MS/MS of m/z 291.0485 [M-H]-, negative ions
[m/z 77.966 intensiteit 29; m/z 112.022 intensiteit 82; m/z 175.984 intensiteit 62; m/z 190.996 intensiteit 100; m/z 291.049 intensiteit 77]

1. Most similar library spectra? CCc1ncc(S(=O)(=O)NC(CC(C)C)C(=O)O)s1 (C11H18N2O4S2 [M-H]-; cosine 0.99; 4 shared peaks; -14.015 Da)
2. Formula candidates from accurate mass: C10H16N2O4S2 (+2.1 ppm), C11H4N10O (-4.0 ppm), C10H17ClN4S2 (-8.7 ppm); 61 CHNOPSFCl formulas within 10 ppm
3. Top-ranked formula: C10H16N2O4S2
4. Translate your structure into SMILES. CCc1ncc(S(=O)(=O)NC(C(=O)O)C(C)C)s1
5. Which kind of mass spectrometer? Bruker timsTOF Pro 2
6. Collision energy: stepped 20/40/60 eV
7. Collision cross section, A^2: 161.8
